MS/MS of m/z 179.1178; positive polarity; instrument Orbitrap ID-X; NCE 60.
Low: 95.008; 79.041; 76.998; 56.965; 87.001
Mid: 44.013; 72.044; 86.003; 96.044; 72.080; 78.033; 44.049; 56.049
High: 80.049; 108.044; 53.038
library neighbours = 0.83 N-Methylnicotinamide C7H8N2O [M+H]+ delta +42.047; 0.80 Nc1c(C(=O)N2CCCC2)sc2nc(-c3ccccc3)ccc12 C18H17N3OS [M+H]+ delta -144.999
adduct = [M+H]+
candidate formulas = C10H14N2O (-0.5 ppm)
formula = C10H14N2O
class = Pyridinecarboxylic acids and derivatives
name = Nikethamide
smiles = CCN(CC)C(=O)c1cccnc1
